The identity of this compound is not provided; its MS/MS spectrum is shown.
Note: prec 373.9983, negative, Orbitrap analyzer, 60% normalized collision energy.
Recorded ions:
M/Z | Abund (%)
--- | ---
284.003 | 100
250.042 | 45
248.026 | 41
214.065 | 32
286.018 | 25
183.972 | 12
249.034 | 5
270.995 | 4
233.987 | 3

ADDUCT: [M-H]-
NEUTRAL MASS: 375.0065
PRECURSOR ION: C18H10Cl2NO4-
FRAGMENTS: 284.003 C16H8Cl2N-; 250.042 C16H9ClN-; 248.026 C16H7ClN-
FORMULA: C18H11Cl2NO4
RDBE: 13
GROUPS: carboxylic acid, benzene ring, indole, aryl chloride
SMILES: O=C(O)C(=Cc1c(C(=O)O)[nH]c2cc(Cl)cc(Cl)c12)c1ccccc1
